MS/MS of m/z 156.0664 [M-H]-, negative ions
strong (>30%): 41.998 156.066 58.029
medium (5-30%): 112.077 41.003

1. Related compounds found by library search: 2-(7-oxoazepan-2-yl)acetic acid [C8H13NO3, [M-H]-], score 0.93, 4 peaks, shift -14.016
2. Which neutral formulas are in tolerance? C7H11NO3 (-1.4 ppm)
3. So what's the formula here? C7H11NO3
4. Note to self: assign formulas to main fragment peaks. 112.077 C6H10NO-, 58.029 C2H4NO-, 41.998 CNO-
5. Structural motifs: carboxylic acid; lactam
6. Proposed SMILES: C1CCC(=O)NC1CC(=O)O
7. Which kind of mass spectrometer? Orbitrap ID-X
8. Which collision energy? stepped or merged NCE 20/30/60
